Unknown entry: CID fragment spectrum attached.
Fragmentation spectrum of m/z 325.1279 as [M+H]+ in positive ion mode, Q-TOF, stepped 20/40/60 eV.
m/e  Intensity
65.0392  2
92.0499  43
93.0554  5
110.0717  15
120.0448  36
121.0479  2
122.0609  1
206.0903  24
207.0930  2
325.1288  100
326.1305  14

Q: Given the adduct [M+H]+, what is the neutral mass? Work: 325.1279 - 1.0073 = 324.1206 Da.
Taking C15H15F3N4O from the 53 candidates at 10 ppm (+2.6 ppm error, RDBE 9).
Assigned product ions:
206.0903 C8H11F3N3+, loss of C7H5NO
120.0448 C7H6NO+, loss of C8H10F3N3
110.0717 C5H8N3+, loss of C10H8F3NO
92.0499 C6H6N+, loss of C9H10F3N3O
These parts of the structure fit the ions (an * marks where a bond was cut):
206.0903 *N1CCC(C(F)(F)F)n2nc(C)cc21
120.0448 *C(=O)c1cccnc1C
92.0499 *c1cccnc1C
What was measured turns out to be Cc1cc2n(n1)C(C(F)(F)F)CCN2C(=O)c1cccnc1C, i.e. C15H15F3N4O.
